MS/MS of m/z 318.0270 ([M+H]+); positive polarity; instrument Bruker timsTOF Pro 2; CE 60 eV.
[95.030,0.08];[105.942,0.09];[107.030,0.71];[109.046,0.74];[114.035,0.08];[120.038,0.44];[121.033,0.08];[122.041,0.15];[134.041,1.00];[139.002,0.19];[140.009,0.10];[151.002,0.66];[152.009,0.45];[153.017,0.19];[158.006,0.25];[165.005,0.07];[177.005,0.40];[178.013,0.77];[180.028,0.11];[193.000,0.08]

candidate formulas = C12H12FNO4S2 (+1.7 ppm), C9H13F2NO5S2 (-1.9 ppm), C10H9F2N5OS2 (-6.1 ppm); 76 CHNOPSFCl formulas within 10 ppm
formula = C12H12FNO4S2
precursor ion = C12H13FNO4S2+
smiles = O=S(=O)(CC(O)CO)c1nc(-c2ccc(F)cc2)cs1
name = 3-{[4-(4-fluorophenyl)-1,3-thiazol-2-yl]sulfonyl}propane-1,2-diol
